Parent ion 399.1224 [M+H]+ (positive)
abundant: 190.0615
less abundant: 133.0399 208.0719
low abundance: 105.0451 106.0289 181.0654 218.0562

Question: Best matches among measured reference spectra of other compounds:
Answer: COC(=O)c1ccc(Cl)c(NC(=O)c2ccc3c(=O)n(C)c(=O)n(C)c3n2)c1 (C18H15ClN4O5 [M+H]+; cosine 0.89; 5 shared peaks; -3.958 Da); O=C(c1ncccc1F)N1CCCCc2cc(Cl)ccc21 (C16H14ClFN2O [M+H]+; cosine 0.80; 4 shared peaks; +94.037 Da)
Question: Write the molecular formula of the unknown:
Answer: C20H19ClN4O3
Question: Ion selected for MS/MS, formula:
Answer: C20H20ClN4O3+
Question: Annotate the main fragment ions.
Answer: 218.0562 C10H8N3O3+, 190.0615 C9H8N3O2+
Question: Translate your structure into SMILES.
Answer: Cn1c(=O)c2ccc(C(=O)N3CCCCc4cc(Cl)ccc43)nc2n(C)c1=O
Question: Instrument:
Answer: Bruker timsTOF Pro 2
Question: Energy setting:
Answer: 40 eV
Question: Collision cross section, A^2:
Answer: 195.1
